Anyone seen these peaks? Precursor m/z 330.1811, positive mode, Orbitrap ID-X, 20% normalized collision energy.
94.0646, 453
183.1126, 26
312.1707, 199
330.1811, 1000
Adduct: [M+H]+
Neutral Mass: 329.1739
Candidate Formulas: C18H23N3O3 (-0.4 ppm), C9H25FN7O3P (-0.7 ppm), C10H27N5O5S (+1.6 ppm); 17 CHNOPSFCl formulas within 5 ppm
Formula: C18H23N3O3
Fragments: 312.1707 C18H22N3O2+, 94.0646 C6H8N+
Smiles: C(=O)(Cc1c(C)noc1C)N1CCC(O)(Cc2ccncc2)CC1
